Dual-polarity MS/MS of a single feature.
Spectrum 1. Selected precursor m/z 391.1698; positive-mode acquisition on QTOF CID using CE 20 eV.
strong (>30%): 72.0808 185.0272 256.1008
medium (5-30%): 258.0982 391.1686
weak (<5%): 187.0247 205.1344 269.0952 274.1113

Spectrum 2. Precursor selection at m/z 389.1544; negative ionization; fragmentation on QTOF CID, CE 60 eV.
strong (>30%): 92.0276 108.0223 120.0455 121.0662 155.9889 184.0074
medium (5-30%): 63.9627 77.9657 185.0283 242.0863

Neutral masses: 390.1625 from 391.1698 as [M+H]+; 390.1617 from 389.1544 as [M-H]-.
formula: C20H26N2O4S
fragments: from the [M+H]+ precursor, 256.1008 C12H18NO3S+, 185.0272 C8H9O3S+, 72.0808 C4H10N+
smiles: CCCN(CC(=O)Nc1ccccc1C)S(=O)(=O)c1ccc(OCC)cc1
